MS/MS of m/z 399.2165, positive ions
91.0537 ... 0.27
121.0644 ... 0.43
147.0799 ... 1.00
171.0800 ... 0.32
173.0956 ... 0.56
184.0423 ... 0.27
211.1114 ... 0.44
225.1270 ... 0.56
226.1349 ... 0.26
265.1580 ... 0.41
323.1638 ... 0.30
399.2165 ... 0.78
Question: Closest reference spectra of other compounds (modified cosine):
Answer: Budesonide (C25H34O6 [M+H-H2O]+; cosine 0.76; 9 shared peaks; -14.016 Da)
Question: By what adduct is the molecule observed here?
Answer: [M+H-H2O]+
Question: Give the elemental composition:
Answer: C24H32O6
Question: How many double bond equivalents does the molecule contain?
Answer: 9
Question: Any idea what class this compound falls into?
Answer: Hydroxysteroids
Question: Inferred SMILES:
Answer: CC1(C)OC2CC3C4CCC5=CC(=O)C=CC5(C)C4C(O)CC3(C)C2(C(=O)CO)O1
Question: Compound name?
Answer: Desonide
Question: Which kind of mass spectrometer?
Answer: Orbitrap ID-X
Question: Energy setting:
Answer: merged NCE 20/30/60
